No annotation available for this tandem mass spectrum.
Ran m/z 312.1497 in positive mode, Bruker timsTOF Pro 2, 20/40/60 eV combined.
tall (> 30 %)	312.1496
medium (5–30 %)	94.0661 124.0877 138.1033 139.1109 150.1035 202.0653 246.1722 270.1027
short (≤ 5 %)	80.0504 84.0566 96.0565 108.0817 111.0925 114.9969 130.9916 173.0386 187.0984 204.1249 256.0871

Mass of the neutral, [M+H]+ basis: 312.1497 - 1.0073 = 311.1424 Da
10 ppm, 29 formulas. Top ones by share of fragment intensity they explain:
C13H18F5N3 +1.1 ppm, 90%
C13H21N5O2S +2.7 ppm, 100%
C15H22ClN3O2 +7.6 ppm, 92%
The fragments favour C13H21N5O2S (+2.7 ppm; RDBE 6).
Annotated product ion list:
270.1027 C10H16N5O2S+, loss of propene (C3H6)
202.0653 C7H12N3O2S+, loss of C6H10N2
138.1033 C7H12N3+, loss of C6H10N2O2S
130.9916 C3H3N2O2S+, loss of C10H19N3
124.0877 C6H10N3+, loss of C7H12N2O2S
108.0817 C7H10N+, loss of C6H12N4O2S
94.0661 C6H8N+, loss of C7H14N4O2S
Portions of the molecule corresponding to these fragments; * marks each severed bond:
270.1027 *n1cc(S(=O)(=O)Nc2cc(C(C)(C)C)n[nH]2)cn1
202.0653 *S(=O)(=O)Nc1cc(C(C)(C)C)n[nH]1
138.1033 *Nc1cc(C(C)(C)C)n[nH]1
130.9916 *n1cc(S(*)(=O)=O)cn1
The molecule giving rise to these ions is CC(C)n1cc(S(=O)(=O)Nc2cc(C(C)(C)C)n[nH]2)cn1 (C13H21N5O2S).
